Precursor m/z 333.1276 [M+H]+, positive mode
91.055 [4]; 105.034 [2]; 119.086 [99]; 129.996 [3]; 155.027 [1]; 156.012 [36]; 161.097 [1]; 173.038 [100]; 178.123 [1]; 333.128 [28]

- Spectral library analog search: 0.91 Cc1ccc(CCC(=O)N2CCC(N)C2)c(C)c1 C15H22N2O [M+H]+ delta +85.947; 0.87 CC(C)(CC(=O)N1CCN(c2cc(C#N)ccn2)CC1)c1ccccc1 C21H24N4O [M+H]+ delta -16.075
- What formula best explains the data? C17H20N2O3S
- Best-matching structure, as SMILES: CC(NC(=O)CC(C)(C)c1ccccc1)c1ncc(C(=O)O)s1
- Which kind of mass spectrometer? Bruker timsTOF Pro 2
- Which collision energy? 20 eV
- CCS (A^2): 175.6
